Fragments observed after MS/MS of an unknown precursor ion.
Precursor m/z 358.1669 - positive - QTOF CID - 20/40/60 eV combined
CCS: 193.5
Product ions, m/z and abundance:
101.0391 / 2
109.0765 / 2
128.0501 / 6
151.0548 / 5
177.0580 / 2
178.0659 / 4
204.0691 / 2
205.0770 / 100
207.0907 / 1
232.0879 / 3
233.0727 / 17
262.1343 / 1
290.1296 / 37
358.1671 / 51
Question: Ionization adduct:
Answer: [M+H]+
Question: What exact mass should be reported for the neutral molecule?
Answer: 357.1590
Question: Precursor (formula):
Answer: C21H20N5O+
Question: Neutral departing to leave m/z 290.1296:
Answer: C3H4N2
Question: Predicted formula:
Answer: C21H19N5O
Question: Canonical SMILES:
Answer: CC(Cn1cccn1)NC(=O)c1cc(-c2cccnc2)nc2ccccc12
Question: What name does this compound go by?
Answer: N-[1-(1H-pyrazol-1-yl)propan-2-yl]-2-(pyridin-3-yl)quinoline-4-carboxamide
